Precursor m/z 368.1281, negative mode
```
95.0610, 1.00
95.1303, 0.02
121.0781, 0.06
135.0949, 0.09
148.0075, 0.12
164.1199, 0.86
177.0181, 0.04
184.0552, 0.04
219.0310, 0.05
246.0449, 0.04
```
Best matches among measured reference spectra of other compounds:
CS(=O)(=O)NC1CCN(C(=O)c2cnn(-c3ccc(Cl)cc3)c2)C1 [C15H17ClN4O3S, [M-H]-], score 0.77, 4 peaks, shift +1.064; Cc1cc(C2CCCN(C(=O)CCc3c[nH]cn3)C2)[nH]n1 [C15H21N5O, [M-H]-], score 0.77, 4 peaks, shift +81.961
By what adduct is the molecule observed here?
[M-H]-
Possible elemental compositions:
C19H20ClN5O (-0.7 ppm), C11H24ClN7O3S (+1.1 ppm), C16H20F5NO3 (-2.6 ppm), C15H26F2NO3PS (+4.0 ppm); 88 CHNOPSFCl formulas within 10 ppm
What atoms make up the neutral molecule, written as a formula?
C19H20ClN5O
Assign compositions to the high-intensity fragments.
246.0449 C12H9ClN3O-; 164.1199 C9H14N3-; 95.0610 C5H7N2-
Annotated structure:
Cc1cc(C2CCCN(C(=O)c3c[nH]nc3-c3cccc(Cl)c3)C2)[nH]n1
Name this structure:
1-[3-(3-chlorophenyl)-1H-pyrazole-4-carbonyl]-3-(3-methyl-1H-pyrazol-5-yl)piperidine
Which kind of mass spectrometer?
Bruker timsTOF Pro 2
Collision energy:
60 eV
Collision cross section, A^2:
213.2
